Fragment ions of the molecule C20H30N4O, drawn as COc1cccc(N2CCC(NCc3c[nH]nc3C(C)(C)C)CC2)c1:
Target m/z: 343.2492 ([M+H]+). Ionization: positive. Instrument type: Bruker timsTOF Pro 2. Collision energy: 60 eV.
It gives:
strong (>30%): 95.0608 122.0843 136.0764
medium (5-30%): 83.0608 121.0752 134.0606 137.1077 190.1230
weak (<5%): 77.0385 81.0440 107.0603 108.0566 109.0767 148.0759 162.0918 175.1013
CCS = 188.6
